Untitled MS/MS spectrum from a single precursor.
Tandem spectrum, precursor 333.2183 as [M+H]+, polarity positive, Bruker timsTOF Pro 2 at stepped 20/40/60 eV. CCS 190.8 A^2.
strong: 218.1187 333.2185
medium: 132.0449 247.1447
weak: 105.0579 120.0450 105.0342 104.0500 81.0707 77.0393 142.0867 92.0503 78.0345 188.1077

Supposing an [M+H]+ ion, M works out to 333.2183 - 1.0073 = 332.2110 Da.
Candidates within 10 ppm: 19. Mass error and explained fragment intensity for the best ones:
C19H28N2O3 +3.1 ppm, 100%
C9H26F2N8O3 +4.3 ppm, 75%
C14H29ClN6O +5.7 ppm, 76%
C12H25FN8O2 +7.7 ppm, 82%
Going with C19H28N2O3 here - most fragments fit it, +3.1 ppm off, RDBE 7.
Diagnostic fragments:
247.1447 C14H19N2O2+, loss of C5H10O
218.1187 C13H16NO2+, loss of C6H13NO
132.0449 C8H6NO+, loss of C11H23NO2
120.0450 C7H6NO+, loss of C12H23NO2
105.0579 C7H7N+, loss of C12H22NO3
105.0342 C7H5O+, loss of C12H24N2O2; benzoyl
Conclusion: 4-(2,6-dimethylmorpholine-4-carbonyl)-N-[2-(oxolan-2-yl)ethyl]aniline, C19H28N2O3, CC1CN(C(=O)c2ccc(NCCC3CCCO3)cc2)CC(C)O1.
The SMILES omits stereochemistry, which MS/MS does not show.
